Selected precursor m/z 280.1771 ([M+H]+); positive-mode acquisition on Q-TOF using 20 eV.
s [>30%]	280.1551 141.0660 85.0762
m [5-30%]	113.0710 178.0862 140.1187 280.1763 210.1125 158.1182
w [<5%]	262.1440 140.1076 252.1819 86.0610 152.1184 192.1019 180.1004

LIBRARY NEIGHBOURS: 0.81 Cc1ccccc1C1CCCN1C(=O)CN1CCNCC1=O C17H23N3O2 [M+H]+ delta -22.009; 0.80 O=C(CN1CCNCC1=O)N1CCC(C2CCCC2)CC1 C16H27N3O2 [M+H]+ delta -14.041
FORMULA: C13H21N5O2
FRAGMENTS: 141.0660 C6H9N2O2+, 113.0710 C5H9N2O+, 85.0762 C4H9N2+
GROUPS: amide; lactam; secondary amine; piperazine; pyrazole
SMILES: N1(CC(=O)Nc2c(C)nn(CC)c2C)CCNCC1=O
